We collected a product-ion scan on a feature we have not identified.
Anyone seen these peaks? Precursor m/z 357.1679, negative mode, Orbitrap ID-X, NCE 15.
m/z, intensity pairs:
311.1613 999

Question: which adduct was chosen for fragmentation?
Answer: [M+HCOO]-
Question: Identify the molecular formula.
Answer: C16H20N6O
Question: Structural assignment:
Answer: [nH]1nc(-c2c(C)nn(C)c2C)cc1C(=O)NCCn1cccc1
